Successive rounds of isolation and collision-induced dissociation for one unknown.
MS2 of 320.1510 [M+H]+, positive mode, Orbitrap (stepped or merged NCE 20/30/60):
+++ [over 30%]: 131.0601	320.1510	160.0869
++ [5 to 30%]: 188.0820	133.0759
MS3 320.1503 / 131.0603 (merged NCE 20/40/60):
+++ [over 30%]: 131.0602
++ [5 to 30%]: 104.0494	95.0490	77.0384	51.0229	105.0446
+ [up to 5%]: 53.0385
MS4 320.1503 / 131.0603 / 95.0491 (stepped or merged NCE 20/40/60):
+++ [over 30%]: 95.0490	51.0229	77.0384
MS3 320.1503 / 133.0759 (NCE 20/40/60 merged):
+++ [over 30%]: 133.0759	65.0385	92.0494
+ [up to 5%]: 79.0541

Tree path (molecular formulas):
C18H18N5O+, minus C10H11N3O gives C8H7N2+
C18H18N5O+, minus C10H9N3O gives C8H9N2+
Top-ranked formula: C18H17N5O
SMILES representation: Cc1nc2ccccc2n1Cc1nc2ccccc2n1CC(N)=O
